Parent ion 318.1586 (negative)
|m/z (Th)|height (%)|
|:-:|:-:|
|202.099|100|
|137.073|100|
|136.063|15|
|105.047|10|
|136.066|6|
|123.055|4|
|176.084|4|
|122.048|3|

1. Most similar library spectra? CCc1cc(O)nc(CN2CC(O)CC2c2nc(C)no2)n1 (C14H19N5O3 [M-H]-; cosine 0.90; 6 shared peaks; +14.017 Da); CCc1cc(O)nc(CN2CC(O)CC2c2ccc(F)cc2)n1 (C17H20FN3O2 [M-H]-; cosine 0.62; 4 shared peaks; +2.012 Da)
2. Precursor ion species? [M-H]-
3. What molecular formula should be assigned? C15H21N5O3
4. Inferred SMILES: CCc1cc(O)nc(CN2CC(OC)CC2c2nc(C)no2)n1
5. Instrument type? Bruker timsTOF Pro 2
6. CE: 40 eV
7. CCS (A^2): 181.1
